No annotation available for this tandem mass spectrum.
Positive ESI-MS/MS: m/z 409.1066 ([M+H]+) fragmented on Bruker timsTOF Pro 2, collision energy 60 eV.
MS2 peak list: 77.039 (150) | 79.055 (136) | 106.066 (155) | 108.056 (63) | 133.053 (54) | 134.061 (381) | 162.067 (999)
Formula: C21H17ClN4O3
Smiles: Cc1[nH]c2ccnn2c(=O)c1CC(=O)Nc1ccc(Oc2ccccc2Cl)cc1
